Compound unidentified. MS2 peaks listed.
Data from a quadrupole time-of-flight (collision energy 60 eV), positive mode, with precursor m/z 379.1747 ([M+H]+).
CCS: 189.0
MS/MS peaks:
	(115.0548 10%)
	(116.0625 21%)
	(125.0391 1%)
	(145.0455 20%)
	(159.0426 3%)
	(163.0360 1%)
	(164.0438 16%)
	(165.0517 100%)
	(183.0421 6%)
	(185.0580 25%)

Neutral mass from [M+H]+: 379.1747 - 1.0073 = 378.1674 Da.
87 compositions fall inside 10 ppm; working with C19H21F3N4O (+1.8 ppm; RDBE 10).
Which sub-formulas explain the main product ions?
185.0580 C10H8F3+, loss of C9H14N4O
183.0421 C10H6F3+, loss of C9H16N4O
159.0426 C8H6F3+, loss of C11H16N4O
115.0548 C9H7+, loss of C10H15F3N4O
Final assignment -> 3-[(1H-1,2,4-triazol-1-yl)methyl]-1-{1-[4-(trifluoromethyl)phenyl]cyclopropanecarbonyl}piperidine, C19H21F3N4O, O=C(N1CCCC(Cn2cncn2)C1)C1(c2ccc(C(F)(F)F)cc2)CC1
